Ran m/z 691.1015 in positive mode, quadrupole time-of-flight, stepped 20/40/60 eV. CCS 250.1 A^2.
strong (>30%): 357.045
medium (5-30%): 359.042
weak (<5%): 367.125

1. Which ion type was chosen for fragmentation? [2M+Na]+
2. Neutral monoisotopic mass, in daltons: 334.0558
3. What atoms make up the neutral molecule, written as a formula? C14H14N4O2S2
